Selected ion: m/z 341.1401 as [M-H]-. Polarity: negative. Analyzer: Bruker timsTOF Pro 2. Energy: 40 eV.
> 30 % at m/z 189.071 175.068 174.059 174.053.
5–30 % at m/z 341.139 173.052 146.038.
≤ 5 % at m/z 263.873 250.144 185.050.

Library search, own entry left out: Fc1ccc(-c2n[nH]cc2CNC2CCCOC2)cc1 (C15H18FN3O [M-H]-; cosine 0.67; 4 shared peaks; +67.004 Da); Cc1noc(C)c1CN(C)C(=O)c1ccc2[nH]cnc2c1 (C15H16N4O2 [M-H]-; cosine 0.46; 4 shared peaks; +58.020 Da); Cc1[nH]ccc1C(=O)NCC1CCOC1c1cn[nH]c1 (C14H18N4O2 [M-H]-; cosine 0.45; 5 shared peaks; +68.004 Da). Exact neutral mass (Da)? 342.1468. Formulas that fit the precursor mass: C14H28Cl2N2O3 (-0.9 ppm), C16H18F4N4 (+1.8 ppm), C13H19FN6O4 (+6.4 ppm), C15H20F2N4O3 (-8.7 ppm), C16H23F5S (+9.7 ppm); 57 CHNOPSFCl formulas within 10 ppm. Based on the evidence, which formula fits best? C16H18F4N4. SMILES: Fc1ccc(C(NC2CCN(CC(F)(F)F)C2)c2ncc[nH]2)cc1.
